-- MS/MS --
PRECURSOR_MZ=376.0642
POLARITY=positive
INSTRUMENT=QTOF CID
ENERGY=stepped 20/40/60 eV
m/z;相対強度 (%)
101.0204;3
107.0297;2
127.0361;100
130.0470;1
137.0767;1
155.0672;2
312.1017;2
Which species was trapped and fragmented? [M+H]+
Which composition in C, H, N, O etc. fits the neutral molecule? C16H13F4NO3S
Elemental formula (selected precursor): C16H14F4NO3S+
Structural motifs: amide, sulfone, benzene ring, aryl fluoride
Structure, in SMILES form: c1(NC(=O)C(C)S(=O)(=O)Cc2ccc(F)c(F)c2)cc(F)ccc1F
